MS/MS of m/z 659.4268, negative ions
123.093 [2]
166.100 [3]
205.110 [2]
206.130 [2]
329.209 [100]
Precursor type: [2M-H]-. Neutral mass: 330.2168. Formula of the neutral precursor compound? C17H26N6O. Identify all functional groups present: amide, pyrazole. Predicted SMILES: CC(C)Cc1cc(C(=O)NC2CCc3nnc(C(C)C)n3C2)[nH]n1. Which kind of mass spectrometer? Bruker timsTOF Pro 2. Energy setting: stepped 20/40/60 eV. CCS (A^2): 276.4.
